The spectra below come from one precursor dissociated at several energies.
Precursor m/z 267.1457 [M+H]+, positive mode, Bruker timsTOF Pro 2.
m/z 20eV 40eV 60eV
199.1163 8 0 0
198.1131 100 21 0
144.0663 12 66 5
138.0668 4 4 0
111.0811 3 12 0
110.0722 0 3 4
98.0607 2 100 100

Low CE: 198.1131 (C10H16NO3+) most intense. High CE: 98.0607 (C5H8NO+) most intense.
Proposed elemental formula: C12H18N4O3. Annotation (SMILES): O=C(O)CN(C(=O)CCCn1cncn1)C1CCC1.
